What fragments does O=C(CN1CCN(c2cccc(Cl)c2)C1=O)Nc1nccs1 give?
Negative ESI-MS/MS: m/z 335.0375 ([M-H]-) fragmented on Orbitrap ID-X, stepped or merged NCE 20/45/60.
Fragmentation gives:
high [> 30 %]: 335.0375	99.0016 | mid [5–30 %]: 277.0490	71.9908	65.0140 | low [≤ 5 %]: 209.0479	182.0383
